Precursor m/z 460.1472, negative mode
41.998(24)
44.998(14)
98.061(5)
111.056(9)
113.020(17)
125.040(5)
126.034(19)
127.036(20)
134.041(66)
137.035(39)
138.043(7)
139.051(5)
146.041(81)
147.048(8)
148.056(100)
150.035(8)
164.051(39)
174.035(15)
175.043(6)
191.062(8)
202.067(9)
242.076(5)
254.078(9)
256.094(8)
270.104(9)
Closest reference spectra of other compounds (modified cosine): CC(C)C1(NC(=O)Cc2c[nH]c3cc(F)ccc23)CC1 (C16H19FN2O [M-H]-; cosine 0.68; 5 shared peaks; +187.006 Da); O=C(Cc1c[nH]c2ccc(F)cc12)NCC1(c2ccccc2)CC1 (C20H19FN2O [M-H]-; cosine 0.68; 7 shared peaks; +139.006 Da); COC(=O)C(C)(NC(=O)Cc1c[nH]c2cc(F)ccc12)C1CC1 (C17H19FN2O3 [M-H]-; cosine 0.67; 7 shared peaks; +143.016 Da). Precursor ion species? [M+HCOO]-. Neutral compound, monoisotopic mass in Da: 415.1508. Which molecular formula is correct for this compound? C22H20F3N3O2. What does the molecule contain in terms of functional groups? amide, lactam, benzene ring, indole, aryl fluoride. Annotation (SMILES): O=C(Cc1c[nH]c2ccc(F)cc12)NC1CCCN(Cc2ccc(F)cc2F)C1=O. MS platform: Orbitrap ID-X. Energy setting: NCE 60.
